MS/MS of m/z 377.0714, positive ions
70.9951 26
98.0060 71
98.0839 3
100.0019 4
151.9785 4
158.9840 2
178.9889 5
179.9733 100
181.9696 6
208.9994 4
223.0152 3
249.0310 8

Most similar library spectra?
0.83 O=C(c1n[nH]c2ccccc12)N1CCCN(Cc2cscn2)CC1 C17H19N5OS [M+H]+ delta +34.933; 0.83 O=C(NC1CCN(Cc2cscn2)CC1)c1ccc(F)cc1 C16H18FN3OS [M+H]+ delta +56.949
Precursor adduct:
[M+H]+
Candidate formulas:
C14H15F3N4OS2 (+0.5 ppm), C12H9FN10O2S (+7.1 ppm), C18H17Cl2F3O (+8.7 ppm), C17H17ClF3O2P (+9.2 ppm), C10H19F2N4O3PS2 (+9.8 ppm); 175 CHNOPSFCl formulas within 10 ppm
Formula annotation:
C14H15F3N4OS2
Which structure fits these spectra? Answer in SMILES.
O=C(c1csc(C(F)(F)F)n1)N1CCCN(Cc2cscn2)CC1
Instrument:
Bruker timsTOF Pro 2
Energy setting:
60 eV
CCS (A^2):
173.2
